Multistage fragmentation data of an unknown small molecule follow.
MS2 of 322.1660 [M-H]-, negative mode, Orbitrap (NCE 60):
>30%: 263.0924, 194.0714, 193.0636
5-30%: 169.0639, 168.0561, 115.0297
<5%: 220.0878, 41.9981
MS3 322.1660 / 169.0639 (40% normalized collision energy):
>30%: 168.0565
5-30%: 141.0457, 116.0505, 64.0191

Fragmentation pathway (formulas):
C18H20N5O-, minus C8H13N2O gives C10H7N3-
Formula	C18H21N5O
Smiles	CC(CN(C)C)NC(=O)c1cccc2[nH]c(-c3ccncc3)nc12
